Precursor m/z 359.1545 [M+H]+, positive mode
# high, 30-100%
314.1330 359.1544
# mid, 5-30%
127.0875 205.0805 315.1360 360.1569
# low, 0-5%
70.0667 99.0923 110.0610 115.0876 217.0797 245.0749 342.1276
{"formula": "C18H22N4O2S", "neutral_losses": "CH3NO (formamide (or NH3 + CO)) to 314.1330", "smiles": "Cc1cccc(Cc2cnc(NC(=O)CN3CCCC3C(N)=O)s2)c1", "instrument": "Bruker timsTOF Pro 2", "collision_energy": "20 eV", "ccs": "190.0"}
